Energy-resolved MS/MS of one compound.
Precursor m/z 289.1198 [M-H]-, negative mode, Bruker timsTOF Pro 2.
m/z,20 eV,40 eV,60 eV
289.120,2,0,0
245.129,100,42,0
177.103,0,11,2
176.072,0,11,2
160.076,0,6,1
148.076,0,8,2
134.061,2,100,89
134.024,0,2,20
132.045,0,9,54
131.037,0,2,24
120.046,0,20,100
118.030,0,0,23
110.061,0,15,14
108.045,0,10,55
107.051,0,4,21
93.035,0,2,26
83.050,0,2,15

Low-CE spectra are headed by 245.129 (C14H17N2O2-); high-CE spectra are headed by 120.046 (C7H6NO-).
FRAGMENTS	245.129 C14H17N2O2-, 177.103 C10H13N2O-, 176.072 C10H10NO2-, 134.061 C8H8NO-, 134.024 C7H4NO2-, 132.045 C8H6NO-, 131.037 C8H5NO-, 120.046 C7H6NO-
FORMULA	C15H18N2O4
SMILES	C1CN(c2cccc(O)c2)CCN1C(=O)C1(C(=O)O)CC1
